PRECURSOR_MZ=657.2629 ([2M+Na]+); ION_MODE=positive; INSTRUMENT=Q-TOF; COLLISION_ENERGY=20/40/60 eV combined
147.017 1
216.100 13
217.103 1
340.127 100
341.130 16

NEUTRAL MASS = 317.1376
FORMULA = C16H19N3O4
SMILES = CCN(Cc1cccc2c1OCCO2)C(=O)Nc1cc(C)on1
